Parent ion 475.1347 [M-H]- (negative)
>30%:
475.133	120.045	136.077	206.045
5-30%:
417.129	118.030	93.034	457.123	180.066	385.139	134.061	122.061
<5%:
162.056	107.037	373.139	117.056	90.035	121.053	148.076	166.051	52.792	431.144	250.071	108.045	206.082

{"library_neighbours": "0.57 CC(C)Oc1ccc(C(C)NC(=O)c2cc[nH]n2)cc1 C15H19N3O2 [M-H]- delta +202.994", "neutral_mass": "476.1431", "candidate_formulas": "C19H28ClF3O8 (-1.1 ppm), C22H24N2O10 (-2.3 ppm), C22H15F3N10 (-2.8 ppm), C20H32ClF3O3S2 (-2.9 ppm); 191 CHNOPSFCl formulas within 5 ppm", "formula": "C22H24N2O10", "fragments": "417.129 C20H21N2O8-, 206.045 C10H8NO4-, 136.077 C8H10NO-, 120.045 C7H6NO-, 118.030 C7H4NO-", "class": "Organic acids and derivatives > Carboxylic acids and derivatives > Tetracarboxylic acids and derivatives", "smiles": "O=C(O)CN(CC(=O)O)c1ccccc1OCCOc1ccccc1N(CC(=O)O)CC(=O)O", "name": "BAPTA", "instrument": "Orbitrap ID-X, MSn scans merged into one pseudo-MS2", "collision_energy": "NCE 20/30/40/60 merged"}
